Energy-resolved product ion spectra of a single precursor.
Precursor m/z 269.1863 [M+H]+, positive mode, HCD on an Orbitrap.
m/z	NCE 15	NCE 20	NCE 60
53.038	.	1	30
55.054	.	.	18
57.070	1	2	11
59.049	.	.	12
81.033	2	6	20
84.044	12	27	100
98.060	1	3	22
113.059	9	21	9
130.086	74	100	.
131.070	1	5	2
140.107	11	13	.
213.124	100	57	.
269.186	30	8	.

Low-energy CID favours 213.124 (C10H17N2O3+), whereas high-energy CID favours 84.044 (C4H6NO+).
Question: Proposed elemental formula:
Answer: C14H24N2O3
Question: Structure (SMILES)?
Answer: COCC1(C(=O)NC2CC(=O)N(C(C)(C)C)C2)CC1
